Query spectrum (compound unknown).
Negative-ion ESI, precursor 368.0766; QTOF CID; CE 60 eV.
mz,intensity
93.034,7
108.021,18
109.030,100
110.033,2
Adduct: [M-H]-
Formula: C20H16FNO3S
Smiles: O=C(NC(c1ccc(F)cc1)c1cccs1)C1COc2ccccc2O1
Name: N-[(4-fluorophenyl)(thiophen-2-yl)methyl]-2,3-dihydro-1,4-benzodioxine-2-carboxamide
